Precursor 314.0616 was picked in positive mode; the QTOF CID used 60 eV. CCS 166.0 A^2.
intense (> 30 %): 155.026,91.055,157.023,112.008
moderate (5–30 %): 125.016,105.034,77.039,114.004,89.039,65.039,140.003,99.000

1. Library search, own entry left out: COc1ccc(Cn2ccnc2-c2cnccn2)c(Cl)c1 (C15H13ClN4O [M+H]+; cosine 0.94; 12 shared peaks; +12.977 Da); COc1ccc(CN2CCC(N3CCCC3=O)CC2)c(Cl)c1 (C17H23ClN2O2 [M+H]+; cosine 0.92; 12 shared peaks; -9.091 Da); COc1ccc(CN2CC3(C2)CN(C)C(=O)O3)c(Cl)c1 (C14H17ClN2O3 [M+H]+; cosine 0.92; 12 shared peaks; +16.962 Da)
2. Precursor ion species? [M+H]+
3. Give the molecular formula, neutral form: C14H16ClNO3S
4. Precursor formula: C14H17ClNO3S+
5. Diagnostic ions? 125.016 = chlorobenzyl; 91.055 = benzyl/tropylium; 77.039 = phenyl
6. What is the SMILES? COc1ccc(CS(=O)Cc2nc(C)c(C)o2)c(Cl)c1
